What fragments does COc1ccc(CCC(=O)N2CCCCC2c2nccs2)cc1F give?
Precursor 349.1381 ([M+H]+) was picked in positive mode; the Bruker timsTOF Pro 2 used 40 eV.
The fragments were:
strong [over 30%] | 84.0807,86.0059,139.0557
medium [5 to 30%] | 152.0534
weak [up to 5%] | 70.0651,153.0654,169.0800
Ion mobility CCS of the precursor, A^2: 170.8
